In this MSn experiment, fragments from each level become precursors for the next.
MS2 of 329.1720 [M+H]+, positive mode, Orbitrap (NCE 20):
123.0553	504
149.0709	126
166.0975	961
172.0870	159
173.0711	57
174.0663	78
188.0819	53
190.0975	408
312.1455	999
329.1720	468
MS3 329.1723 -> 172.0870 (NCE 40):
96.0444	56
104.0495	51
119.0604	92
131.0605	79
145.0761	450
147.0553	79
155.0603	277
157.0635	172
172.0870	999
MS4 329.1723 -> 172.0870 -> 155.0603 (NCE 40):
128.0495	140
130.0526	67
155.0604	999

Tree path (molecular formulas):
C16H21N6O2+ -(C6H11N3O2)-> C10H10N3+ -(H3N)-> C10H7N2+
Formula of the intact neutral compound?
C16H20N6O2
Predicted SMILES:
c1(C(=O)N2CCN(c3ncccc3C(N)=O)CC2)cc(C)nn1C
